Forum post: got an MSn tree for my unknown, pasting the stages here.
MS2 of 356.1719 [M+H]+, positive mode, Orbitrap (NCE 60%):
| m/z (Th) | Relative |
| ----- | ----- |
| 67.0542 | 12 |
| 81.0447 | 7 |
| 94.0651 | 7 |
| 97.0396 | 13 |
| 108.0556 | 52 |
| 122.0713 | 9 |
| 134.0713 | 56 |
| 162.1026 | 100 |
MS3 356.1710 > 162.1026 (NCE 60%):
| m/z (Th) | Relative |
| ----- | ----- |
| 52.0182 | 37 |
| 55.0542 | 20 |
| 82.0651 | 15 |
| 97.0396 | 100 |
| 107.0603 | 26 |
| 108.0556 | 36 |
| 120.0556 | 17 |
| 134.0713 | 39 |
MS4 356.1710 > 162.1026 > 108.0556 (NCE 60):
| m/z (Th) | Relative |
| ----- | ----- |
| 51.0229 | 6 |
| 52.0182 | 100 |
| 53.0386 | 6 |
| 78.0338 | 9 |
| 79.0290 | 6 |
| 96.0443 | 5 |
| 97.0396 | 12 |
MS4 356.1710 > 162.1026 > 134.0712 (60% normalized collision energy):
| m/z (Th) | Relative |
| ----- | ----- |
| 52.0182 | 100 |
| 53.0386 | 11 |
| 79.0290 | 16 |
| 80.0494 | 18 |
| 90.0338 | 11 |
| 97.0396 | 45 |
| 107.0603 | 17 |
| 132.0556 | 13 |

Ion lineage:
C18H22N5O3+ -(C9H10N2O3)-> C9H12N3+ -(C4H6)-> C5H6N3+
C18H22N5O3+ -(C9H10N2O3)-> C9H12N3+ -(C2H4)-> C7H8N3+
Which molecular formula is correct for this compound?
C18H21N5O3
Deduced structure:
COC(=O)Nc1ccc(NC(=O)C2CCCN(c3cnccn3)C2)cc1
